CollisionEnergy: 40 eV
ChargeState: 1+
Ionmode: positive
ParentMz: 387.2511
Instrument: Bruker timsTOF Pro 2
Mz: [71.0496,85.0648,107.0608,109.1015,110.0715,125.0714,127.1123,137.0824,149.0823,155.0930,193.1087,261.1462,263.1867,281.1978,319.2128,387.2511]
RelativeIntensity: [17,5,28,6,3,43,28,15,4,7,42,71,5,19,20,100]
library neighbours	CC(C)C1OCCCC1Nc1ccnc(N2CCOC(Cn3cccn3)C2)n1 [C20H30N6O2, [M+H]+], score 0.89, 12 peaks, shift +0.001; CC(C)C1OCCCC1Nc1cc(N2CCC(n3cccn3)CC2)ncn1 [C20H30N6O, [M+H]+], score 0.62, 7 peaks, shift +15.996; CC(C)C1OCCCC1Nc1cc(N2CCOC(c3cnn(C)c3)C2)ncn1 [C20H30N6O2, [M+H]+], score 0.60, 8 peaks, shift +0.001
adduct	[M+H]+
neutral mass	386.2430
formula	C20H30N6O2
fragments	319.2128 C17H27N4O2+; 281.1978 C14H25N4O2+; 261.1462 C12H17N6O+; 193.1087 C9H13N4O+; 127.1123 C8H15O+; 125.0714 C6H9N2O+; 107.0608 C6H7N2+; 71.0496 C4H7O+
smiles	CC(C)C1OCCCC1Nc1cc(N2CCOC(Cn3cccn3)C2)ncn1
